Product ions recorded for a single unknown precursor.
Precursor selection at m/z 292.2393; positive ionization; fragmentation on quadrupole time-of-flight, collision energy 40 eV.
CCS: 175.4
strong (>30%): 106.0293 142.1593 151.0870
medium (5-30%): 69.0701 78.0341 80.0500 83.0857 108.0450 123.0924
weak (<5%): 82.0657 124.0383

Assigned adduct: [M+H]+. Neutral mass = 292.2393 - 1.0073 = 291.2320 Da.
10 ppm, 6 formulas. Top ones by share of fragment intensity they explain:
C14H30FN3O2 -0.6 ppm, 19%
C17H29N3O +3.3 ppm, 100%
C10H26FN9 +8.6 ppm, 21%
Best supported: C17H29N3O, mass error +3.3 ppm, RDBE 5.
Given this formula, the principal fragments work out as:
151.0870 C8H11N2O+, loss of C9H19N
142.1593 C9H20N+, loss of C8H10N2O
123.0924 C7H11N2+, loss of C10H19NO
106.0293 C6H4NO+, loss of C11H26N2
78.0341 C5H4N+, loss of C12H26N2O
Fragment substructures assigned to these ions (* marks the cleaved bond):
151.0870 *Cc1ccc(C(=O)N(C)C)[nH]1
142.1593 *N1CCCC1C(C)(C)CC
106.0293 *Cc1ccc(C(*)=O)[nH]1
78.0341 *Cc1ccc(*)[nH]1
Final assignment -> N,N-dimethyl-5-{[2-(2-methylbutan-2-yl)pyrrolidin-1-yl]methyl}-1H-pyrrole-2-carboxamide, C17H29N3O, CCC(C)(C)C1CCCN1Cc1ccc(C(=O)N(C)C)[nH]1
